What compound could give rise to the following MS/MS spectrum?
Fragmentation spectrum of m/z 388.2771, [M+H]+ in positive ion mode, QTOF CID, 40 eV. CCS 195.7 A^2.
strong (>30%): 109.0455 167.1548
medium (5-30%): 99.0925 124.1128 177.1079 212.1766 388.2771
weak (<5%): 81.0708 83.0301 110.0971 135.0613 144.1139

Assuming [M+H]+, what neutral mass results? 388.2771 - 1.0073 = 387.2698 Da.
Taking C23H34FN3O from the 20 candidates at 10 ppm (+3.2 ppm error, RDBE 8).
So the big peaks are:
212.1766 C11H22N3O+, loss of C12H13F
177.1079 C12H14F+, loss of C11H21N3O
167.1548 C10H19N2+, loss of C13H16FNO
109.0455 C7H6F+, loss of C16H29N3O; fluorobenzyl
99.0925 C5H11N2+, loss of C18H24FNO
Which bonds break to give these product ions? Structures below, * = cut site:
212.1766 *NC(=O)CN1CCN(C2CCCC2)CC1
177.1079 *C(c1ccc(F)cc1)C1CCCC1
167.1548 *CN1CCN(C2CCCC2)CC1
109.0455 *C(*)c1ccc(F)cc1
Spectrum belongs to N-[cyclopentyl(4-fluorophenyl)methyl]-2-(4-cyclopentylpiperazin-1-yl)acetamide (C23H34FN3O); structure given as O=C(CN1CCN(C2CCCC2)CC1)NC(c1ccc(F)cc1)C1CCCC1.
